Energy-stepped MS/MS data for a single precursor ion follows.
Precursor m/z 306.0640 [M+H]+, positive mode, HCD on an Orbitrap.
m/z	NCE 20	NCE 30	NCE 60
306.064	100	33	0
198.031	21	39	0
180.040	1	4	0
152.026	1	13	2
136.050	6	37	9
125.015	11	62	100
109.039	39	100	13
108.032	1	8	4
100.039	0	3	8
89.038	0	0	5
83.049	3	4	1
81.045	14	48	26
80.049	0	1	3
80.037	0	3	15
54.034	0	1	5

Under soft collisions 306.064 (C14H13ClN3O3+) leads; under hard collisions 125.015 (C7H6Cl+) leads.
Fragments: 198.031 C9H9ClNO2+, 152.026 C8H7ClN+, 136.050 C6H6N3O+, 125.015 C7H6Cl+, 109.039 C5H5N2O+, 81.045 C4H5N2+, 80.037 C4H4N2+
Formula: C14H12ClN3O3
Smiles: O=C(O)CN(Cc1ccc(Cl)cc1)C(=O)c1ccnnc1
